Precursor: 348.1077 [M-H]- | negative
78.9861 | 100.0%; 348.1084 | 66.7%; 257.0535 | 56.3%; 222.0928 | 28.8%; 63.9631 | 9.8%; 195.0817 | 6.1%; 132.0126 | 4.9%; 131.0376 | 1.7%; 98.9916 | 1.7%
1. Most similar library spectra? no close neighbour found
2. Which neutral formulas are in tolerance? C18H20FNO3S (+0.5 ppm), C11H20FN7OS2 (-1.4 ppm), C17H19NO7 (-3.4 ppm), C10H25ClN3O6P (-5.7 ppm), C10H17ClFN9O2 (-8.0 ppm); 79 CHNOPSFCl formulas within 10 ppm
3. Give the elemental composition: C18H20FNO3S
4. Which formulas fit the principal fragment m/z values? 257.0535 C11H12FNO3S-; 222.0928 C15H12NO-; 132.0126 C4H6NO2S-; 78.9861 CH3O2S-; 63.9631 O2S-
5. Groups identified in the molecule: amide; sulfone; benzene ring; aryl fluoride
6. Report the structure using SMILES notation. CS(=O)(=O)CCC(=O)NC(Cc1ccccc1)c1ccccc1F
7. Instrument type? Bruker timsTOF Pro 2
8. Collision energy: 20 eV
9. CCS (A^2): 180.7
